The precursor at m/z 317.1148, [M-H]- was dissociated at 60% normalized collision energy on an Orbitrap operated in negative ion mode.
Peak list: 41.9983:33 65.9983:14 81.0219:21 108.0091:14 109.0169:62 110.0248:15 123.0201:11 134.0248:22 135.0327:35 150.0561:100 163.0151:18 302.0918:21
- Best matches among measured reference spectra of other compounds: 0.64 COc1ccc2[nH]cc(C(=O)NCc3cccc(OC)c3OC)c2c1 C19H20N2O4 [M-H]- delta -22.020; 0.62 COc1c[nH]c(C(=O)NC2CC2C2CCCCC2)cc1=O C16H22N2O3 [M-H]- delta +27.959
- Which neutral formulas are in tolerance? C9H18N8O3S (-0.6 ppm), C16H18N2O5 (+1.6 ppm), C13H22ClF3O3 (+3.5 ppm); 30 CHNOPSFCl formulas within 5 ppm
- Neutral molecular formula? C16H18N2O5
- Top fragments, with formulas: 150.0561 C8H8NO2-; 135.0327 C7H5NO2-; 134.0248 C7H4NO2-; 109.0169 C5H3NO2-; 41.9983 CNO-
- functional_groups: amide, methoxy, benzene ring, pyridine
- Which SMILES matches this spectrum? COc1ccc(CNC(=O)c2cc(=O)c(OC)c[nH]2)cc1OC
